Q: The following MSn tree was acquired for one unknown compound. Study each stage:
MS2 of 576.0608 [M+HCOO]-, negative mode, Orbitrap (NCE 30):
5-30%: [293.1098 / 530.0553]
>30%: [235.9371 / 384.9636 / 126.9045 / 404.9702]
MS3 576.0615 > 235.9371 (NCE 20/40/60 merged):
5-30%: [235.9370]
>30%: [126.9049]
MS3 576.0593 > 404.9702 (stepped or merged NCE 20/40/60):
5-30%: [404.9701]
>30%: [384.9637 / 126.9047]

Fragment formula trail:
C22H22F3IN3O4- -(C16H18F2N2O4)-> C6H4FIN-
C22H22F3IN3O4- -(C5H14FNO4)-> C17H8F2IN2-
Which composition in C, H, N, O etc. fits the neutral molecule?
C21H21F3IN3O2
Proposed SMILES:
O=C(c1ccc(F)c(F)c1Nc1ccc(I)cc1F)N1CC(O)(C2CCCCN2)C1
Q: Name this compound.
Cobimetinib
